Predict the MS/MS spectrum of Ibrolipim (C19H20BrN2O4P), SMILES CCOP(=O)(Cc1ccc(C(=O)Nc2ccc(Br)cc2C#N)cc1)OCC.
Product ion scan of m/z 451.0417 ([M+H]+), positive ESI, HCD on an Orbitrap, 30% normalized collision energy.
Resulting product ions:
m/z 173.0363, intensità 42.9
m/z 199.0154, intensità 100.0
m/z 394.9801, intensità 33.9
